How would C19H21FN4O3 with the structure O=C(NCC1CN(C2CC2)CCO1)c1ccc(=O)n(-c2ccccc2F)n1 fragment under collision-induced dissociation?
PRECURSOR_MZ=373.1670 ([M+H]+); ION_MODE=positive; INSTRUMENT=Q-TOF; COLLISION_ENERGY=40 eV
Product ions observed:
79.0553 8
84.0819 9 C5H10N+
94.0662 12
95.0301 8 C6H4F+
96.0815 10 C6H10N+
98.0609 8 C5H8NO+
112.0765 6 C6H10NO+
112.1127 12 C7H14N+
114.0924 19 C6H12NO+
123.0363 31
133.0457 21
140.1077 100 C8H14NO+
189.0466 28 C10H6FN2O+
217.0413 69 C11H6FN2O2+
219.0566 12 C11H8FN2O2+
373.1676 6 C19H22FN4O3+
Collision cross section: 197.4
